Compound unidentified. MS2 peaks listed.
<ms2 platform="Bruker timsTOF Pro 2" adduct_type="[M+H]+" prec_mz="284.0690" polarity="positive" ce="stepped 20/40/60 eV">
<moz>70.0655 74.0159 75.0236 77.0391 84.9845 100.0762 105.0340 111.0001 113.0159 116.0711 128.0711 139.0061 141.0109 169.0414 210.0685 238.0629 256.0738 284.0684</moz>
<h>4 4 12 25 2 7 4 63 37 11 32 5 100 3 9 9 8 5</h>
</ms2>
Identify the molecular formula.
C13H14ClNO4
Functional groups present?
carboxylic acid, amide, benzene ring, aryl chloride
Q: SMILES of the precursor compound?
O=C(O)CN(C(=O)COc1ccccc1Cl)C1CC1
Which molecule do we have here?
2-[2-(2-chlorophenoxy)-N-cyclopropylacetamido]acetic acid
